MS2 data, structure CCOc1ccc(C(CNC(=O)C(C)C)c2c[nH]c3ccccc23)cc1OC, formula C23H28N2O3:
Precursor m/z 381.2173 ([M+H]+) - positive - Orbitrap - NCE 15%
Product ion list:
peak 194.1175 451 C11H16NO2+
peak 229.1335 111 C14H17N2O+
peak 264.1591 1000 C15H22NO3+
